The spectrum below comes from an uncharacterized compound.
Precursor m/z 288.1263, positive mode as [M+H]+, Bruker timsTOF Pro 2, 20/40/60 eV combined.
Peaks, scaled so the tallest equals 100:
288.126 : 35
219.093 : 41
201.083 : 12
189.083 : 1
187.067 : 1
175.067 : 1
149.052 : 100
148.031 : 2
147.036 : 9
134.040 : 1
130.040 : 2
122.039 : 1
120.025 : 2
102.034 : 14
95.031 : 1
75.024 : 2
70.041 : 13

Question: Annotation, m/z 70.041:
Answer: C2H4N3+
Question: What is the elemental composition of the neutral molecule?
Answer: C14H14FN5O
Question: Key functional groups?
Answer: alcohol, aniline nitrogen, nitrile, benzene ring, pyrrolidine, aryl fluoride
Question: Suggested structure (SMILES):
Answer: N#Cc1ccc(N2CCC(O)(Cn3ccnn3)C2)c(F)c1
